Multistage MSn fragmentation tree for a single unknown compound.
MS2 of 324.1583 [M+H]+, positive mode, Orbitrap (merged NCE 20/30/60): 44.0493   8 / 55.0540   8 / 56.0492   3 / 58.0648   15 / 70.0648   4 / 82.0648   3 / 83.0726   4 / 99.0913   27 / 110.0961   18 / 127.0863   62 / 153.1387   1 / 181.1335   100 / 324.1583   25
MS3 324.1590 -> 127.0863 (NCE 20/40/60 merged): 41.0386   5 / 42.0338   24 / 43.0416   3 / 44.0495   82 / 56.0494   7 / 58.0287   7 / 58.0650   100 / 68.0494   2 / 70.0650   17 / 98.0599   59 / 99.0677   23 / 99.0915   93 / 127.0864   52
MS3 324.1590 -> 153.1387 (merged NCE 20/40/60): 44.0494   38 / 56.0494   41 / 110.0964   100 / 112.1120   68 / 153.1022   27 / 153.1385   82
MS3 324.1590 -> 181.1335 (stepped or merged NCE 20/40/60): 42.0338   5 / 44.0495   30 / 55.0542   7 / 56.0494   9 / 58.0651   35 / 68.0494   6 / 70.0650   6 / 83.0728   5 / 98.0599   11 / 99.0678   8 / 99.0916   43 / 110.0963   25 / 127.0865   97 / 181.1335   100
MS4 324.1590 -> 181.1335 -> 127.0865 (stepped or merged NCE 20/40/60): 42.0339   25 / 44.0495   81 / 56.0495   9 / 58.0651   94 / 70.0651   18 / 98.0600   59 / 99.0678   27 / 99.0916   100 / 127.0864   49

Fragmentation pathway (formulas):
C15H23ClN5O+ -(C9H12ClN3)-> C6H11N2O+
C15H23ClN5O+ -(C6H6ClN3O)-> C9H17N2+
C15H23ClN5O+ -(C5H6ClN3)-> C10H17N2O+ -(C4H6)-> C6H11N2O+
1. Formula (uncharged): C15H22ClN5O
2. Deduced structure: CN1CCC(N2CCC(N(C)c3ncc(Cl)cn3)CC2)C1=O
